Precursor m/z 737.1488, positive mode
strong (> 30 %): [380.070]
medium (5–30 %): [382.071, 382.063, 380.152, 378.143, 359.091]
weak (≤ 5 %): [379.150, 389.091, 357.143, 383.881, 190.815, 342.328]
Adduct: [2M+Na]+
Formula: C16H20ClNO4S
Instrument: Bruker timsTOF Pro 2
Collision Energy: 20 eV
Ccs: 250.5
